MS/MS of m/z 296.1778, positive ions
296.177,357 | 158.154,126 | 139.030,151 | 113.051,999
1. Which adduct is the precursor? [M+H]+
2. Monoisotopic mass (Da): 295.1696
3. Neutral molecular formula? C15H22FN3O2
4. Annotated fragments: 158.154 C9H20NO+, 139.030 C6H4FN2O+, 113.051 C5H6FN2+
5. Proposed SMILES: c1cncc(F)c1NC(=O)NCC1CCOC1C(C)(C)C
6. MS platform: Bruker timsTOF Pro 2
7. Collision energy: 20 eV
8. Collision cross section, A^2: 178.1
